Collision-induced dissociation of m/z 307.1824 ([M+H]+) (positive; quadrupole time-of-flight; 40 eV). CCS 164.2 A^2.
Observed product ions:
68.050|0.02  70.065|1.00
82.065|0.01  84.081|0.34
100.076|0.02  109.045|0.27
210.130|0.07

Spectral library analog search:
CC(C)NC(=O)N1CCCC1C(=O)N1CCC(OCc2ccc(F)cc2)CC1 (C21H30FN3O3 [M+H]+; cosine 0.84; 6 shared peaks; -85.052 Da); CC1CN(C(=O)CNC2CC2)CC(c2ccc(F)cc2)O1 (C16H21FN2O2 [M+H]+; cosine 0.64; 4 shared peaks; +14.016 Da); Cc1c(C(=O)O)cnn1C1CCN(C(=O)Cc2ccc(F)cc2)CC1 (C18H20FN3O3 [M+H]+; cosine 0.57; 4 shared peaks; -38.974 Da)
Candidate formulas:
C18H27O2P (+0.8 ppm), C17H23FN2O2 (+2.5 ppm), C7H21F3N8O2 (+3.8 ppm), C9H22N8O4 (-4.2 ppm), C17H26N2OS (-4.8 ppm); 17 CHNOPSFCl formulas within 10 ppm
Proposed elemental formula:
C17H23FN2O2
Interpreted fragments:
210.130 C12H17FNO+; 109.045 C7H6F+; 84.081 C5H10N+; 70.065 C4H8N+
Motif-indicating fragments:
109.045 = fluorobenzyl; 84.081 = tetrahydropyridinium (piperidine type); 70.065 = pyrrolinium (proline/pyrrolidine immonium)
Identify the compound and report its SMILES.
N1(C(=O)C2CCCN2)CCC(OCc2ccccc2F)CC1
